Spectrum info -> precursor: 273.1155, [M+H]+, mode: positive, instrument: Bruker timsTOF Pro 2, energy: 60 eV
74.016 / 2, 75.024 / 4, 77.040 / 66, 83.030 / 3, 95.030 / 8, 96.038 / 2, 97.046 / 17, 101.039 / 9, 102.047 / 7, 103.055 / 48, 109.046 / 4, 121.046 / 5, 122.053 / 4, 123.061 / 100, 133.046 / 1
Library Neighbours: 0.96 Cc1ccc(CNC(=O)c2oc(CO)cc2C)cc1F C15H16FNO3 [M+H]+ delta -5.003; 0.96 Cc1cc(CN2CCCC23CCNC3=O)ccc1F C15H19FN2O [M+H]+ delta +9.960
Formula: C14H13FN4O
Fragments: 123.061 C8H8F+; 122.053 C8H7F+; 121.046 C8H6F+; 97.046 C6H6F+; 95.030 C6H4F+
Smiles: Cc1cc(CNc2ncnc3onc(C)c23)ccc1F
